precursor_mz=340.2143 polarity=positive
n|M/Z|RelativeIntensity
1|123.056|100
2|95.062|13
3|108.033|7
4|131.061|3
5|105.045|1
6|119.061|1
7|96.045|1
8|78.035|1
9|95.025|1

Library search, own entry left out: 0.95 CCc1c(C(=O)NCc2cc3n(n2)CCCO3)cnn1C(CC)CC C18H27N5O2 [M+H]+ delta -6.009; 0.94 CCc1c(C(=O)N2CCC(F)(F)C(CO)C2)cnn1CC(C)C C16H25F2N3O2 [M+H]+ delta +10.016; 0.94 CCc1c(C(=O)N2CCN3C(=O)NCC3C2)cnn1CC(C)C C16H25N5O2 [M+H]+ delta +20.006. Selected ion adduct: [M+H]+. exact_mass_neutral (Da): 339.2059. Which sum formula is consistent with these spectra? C19H25N5O. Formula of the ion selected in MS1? C19H26N5O+. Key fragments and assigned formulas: 131.061 C8H7N2+; 123.056 C6H7N2O+; 95.062 C5H7N2+. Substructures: amide, benzene ring, imidazole, pyrazole. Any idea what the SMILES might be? CCc1c(C(=O)N(C)Cc2nc3ccccc3[nH]2)cnn1C(C)(C)C. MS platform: Bruker timsTOF Pro 2. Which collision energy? 60 eV. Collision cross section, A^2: 189.2.
